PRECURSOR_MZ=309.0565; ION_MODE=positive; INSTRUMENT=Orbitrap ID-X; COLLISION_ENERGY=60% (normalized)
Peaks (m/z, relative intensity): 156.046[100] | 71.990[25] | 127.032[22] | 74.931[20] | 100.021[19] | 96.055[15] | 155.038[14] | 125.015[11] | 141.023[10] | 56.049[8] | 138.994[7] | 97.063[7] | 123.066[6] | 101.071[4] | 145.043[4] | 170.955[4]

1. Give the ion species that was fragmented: [M+H]+
2. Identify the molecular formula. C13H13ClN4OS
3. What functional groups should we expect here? ketone, guanidine, thioether, benzene ring, aryl chloride
4. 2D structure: O=C(CSC1=NNC2=NCCCN21)c1ccc(Cl)cc1
